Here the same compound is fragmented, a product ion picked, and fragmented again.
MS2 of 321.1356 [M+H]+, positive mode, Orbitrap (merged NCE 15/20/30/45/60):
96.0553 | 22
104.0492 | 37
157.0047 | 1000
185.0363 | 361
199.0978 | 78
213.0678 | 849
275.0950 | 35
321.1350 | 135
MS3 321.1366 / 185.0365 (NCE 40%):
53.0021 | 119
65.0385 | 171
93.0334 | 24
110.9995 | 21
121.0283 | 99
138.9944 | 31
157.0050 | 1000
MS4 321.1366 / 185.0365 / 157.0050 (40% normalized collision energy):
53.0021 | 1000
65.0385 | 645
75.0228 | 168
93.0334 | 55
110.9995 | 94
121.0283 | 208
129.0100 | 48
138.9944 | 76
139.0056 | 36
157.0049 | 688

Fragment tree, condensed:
C17H22ClN2O2+, minus C8H12N2 gives C9H10ClO2+, minus C2H4 gives C7H6ClO2+
FORMULA	C17H21ClN2O2
SMILES	CCOc1cc(CNCc2ccccn2)cc(Cl)c1OCC
